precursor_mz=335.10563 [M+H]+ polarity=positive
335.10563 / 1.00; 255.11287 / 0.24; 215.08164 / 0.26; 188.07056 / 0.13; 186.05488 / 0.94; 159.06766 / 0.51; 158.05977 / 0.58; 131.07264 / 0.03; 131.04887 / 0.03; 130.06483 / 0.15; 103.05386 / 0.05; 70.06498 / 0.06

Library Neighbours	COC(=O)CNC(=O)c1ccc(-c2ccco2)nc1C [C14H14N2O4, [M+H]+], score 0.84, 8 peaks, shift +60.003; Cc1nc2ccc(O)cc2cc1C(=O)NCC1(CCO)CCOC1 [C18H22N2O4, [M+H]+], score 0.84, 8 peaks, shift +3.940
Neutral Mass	334.0987
Formula	C16H18N2O4S
Diagnostic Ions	70.06498 = pyrrolinium (proline/pyrrolidine immonium)
Smiles	Cc1nc(-c2ccco2)ccc1C(=O)N1CCC(S(C)(=O)=O)C1
Instrument	Orbitrap ID-X
Collision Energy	merged NCE 20/45/60
